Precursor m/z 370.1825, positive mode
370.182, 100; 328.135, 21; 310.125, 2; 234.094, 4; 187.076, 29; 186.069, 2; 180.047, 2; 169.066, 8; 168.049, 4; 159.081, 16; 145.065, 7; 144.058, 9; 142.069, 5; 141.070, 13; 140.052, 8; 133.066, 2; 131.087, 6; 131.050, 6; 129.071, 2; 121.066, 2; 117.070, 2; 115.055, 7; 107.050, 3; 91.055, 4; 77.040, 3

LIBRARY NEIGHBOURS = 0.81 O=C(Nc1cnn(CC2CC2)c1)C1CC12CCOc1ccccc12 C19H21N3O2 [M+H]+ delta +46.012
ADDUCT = [M+H]+
NEUTRAL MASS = 369.1740
FORMULA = C22H24FNO3
SMILES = COc1ccc(N(C(=O)C2CC23CCOc2ccccc23)C(C)C)cc1F
INSTRUMENT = Bruker timsTOF Pro 2
COLLISION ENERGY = stepped 20/40/60 eV
CCS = 182.2
